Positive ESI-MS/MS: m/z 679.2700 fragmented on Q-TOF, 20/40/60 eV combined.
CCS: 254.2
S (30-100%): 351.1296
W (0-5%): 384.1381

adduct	[2M+Na]+
formula	C16H19F3N2O2
